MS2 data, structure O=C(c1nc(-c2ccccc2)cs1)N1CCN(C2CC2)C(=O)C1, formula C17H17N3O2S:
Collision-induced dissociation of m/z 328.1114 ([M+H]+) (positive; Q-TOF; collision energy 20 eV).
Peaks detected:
# large, over 30%
231.059 [C12H11N2OS+] / 300.117 [C16H18N3OS+] / 328.112 [C17H18N3O2S+]
# medium, 5 to 30%
111.092 [C6H11N2+] / 112.100 [C6H12N2+] / 139.087 [C7H11N2O+] / 162.038 [C9H8NS+] / 188.017 [C10H6NOS+] / 284.121 [C16H18N3S+]
# small, up to 5%
233.057 / 271.090 [C15H15N2OS+]
Collision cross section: 173.1
